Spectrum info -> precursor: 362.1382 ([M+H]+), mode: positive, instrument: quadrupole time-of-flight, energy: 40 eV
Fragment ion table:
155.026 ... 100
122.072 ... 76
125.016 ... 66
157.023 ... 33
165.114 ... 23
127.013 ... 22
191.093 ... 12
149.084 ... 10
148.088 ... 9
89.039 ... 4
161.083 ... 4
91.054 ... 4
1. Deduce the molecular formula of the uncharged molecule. C17H20ClN5O2
2. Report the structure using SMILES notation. COc1cc(Cl)ccc1CNC(=O)N1CCN(c2ncccn2)CC1
